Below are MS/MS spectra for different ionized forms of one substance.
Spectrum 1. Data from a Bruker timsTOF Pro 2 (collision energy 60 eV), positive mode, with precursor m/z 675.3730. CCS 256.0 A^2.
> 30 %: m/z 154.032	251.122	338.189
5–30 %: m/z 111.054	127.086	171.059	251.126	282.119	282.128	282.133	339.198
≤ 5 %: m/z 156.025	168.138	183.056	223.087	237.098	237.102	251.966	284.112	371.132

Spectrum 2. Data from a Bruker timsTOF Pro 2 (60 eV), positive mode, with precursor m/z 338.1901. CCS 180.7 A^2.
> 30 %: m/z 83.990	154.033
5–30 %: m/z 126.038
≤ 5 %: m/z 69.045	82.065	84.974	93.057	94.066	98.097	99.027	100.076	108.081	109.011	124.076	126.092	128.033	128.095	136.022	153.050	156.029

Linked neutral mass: 337.1829 from 675.3730 as [2M+H]+; 337.1828 from 338.1901 as [M+H]+
What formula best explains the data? C17H27N3O2S
For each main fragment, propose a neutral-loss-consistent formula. from the [2M+H]+ precursor, 338.189 C17H28N3O2S+; 251.122 C13H19N2OS+; 171.059 C7H11N2OS+; 154.032 C7H8NOS+; 127.086 C6H11N2O+
Structure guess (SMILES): CCC1CN(C(=O)c2csc(C(C)C)n2)CC1N1CCOCC1
Substance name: 4-{4-ethyl-1-[2-(propan-2-yl)-1,3-thiazole-4-carbonyl]pyrrolidin-3-yl}morpholine
